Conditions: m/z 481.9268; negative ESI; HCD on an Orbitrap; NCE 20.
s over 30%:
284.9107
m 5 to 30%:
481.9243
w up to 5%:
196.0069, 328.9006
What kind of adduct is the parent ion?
[M-H]-
Calculate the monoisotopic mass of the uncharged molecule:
482.9340
Provide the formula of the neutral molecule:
C18H11Cl2N3O3S3
What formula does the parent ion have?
C18H10Cl2N3O3S3-
What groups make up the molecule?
amide; sulfone; nitrile; benzene ring; pyridine; thiophene; aryl chloride
Inferred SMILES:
CS(=O)(=O)c1ccc(NC(=O)c2cc(C#N)c(Sc3c(Cl)cncc3Cl)s2)cc1
